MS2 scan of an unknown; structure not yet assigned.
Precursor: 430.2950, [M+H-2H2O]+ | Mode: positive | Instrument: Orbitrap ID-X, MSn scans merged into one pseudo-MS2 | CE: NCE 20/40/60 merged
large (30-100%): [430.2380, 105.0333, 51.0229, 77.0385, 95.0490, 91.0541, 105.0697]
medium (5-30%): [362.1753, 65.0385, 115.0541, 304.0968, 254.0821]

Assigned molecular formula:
C26H43NO6
Identify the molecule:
Glycocholic acid
SMILES:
CC(CCC(=O)NCC(=O)O)C1CCC2C3C(O)CC4CC(O)CCC4(C)C3CC(O)C12C
State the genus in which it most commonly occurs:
Homo
